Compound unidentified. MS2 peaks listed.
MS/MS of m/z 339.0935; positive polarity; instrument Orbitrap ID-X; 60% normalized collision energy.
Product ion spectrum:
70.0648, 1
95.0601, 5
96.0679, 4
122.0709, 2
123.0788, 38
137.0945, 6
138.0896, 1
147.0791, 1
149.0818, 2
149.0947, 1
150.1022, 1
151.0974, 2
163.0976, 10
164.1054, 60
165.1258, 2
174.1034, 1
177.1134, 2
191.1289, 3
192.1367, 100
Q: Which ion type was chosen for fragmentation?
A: [M+H]+
Q: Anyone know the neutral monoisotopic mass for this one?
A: 338.0871
Q: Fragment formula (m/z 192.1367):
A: C10H16N4+
Q: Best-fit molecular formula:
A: C14H18N4O2S2
Q: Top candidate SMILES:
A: Cc1nc(N2CCCC2)nc(C)c1NS(=O)(=O)c1cccs1
